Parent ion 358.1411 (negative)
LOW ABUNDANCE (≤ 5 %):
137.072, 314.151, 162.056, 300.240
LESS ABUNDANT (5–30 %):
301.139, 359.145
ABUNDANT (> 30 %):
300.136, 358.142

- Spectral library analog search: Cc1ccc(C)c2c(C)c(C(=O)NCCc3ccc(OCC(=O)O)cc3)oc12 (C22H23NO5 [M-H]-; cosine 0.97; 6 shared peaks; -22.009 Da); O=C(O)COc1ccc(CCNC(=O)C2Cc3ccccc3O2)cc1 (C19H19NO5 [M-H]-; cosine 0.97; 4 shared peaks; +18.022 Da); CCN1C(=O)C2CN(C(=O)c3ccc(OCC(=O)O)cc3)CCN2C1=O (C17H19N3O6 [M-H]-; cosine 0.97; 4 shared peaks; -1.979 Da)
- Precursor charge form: [M-H]-
- What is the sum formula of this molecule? C18H21N3O5
- Which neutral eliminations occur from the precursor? CO2 (carbon dioxide) to 314.151
- Functional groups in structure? carboxylic acid; amide; benzene ring
- SMILES: O=C(NCCc1ccc(OCC(=O)O)cc1)c1c(C)c(C)nn(C)c1=O
- MS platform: Bruker timsTOF Pro 2
- Collision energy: 20 eV
- CCS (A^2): 181.0
